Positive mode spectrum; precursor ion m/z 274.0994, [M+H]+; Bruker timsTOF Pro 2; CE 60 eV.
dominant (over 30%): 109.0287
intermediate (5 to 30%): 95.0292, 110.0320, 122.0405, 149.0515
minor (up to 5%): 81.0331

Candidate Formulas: C8H18Cl2FN5 (-0.8 ppm), C14H12FN3O2 (+2.8 ppm), C7H20N3O4PS (+3.3 ppm), C9H15N5O3S (+9.4 ppm), C11H16FN3O2S (-9.5 ppm); 26 CHNOPSFCl formulas within 10 ppm
Formula: C14H12FN3O2
Smiles: Cc1occc1C(=O)NCc1nc2cc(F)ccc2[nH]1
